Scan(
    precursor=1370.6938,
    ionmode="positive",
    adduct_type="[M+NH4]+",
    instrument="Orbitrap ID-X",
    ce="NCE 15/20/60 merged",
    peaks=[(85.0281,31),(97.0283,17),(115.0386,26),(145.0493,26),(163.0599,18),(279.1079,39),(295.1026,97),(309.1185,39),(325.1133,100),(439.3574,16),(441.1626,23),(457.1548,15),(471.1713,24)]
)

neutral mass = 1352.6612
formula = C64H104O30
fragments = 325.1133 C12H21O10+; 309.1185 C12H21O9+; 295.1026 C11H19O9+; 279.1079 C11H19O8+; 85.0281 C4H5O2+
rdbe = 13
class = Lipids and lipid-like molecules > Prenol lipids > Terpene glycosides
smiles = CC1OC(OC2CCC3(C)C(CCC4(C)C3CC=C3C5CC(C)(C)CCC5(C(=O)OC5OC(CO)C(OC6OCC(OC7OCC(O)C(O)C7O)C(O)C6O)C(O)C5O)CCC34C)C2(C)C)C(O)C(O)C1OC1OC(CO)C(O)C(OC2OC(CO)C(O)C(O)C2O)C1O
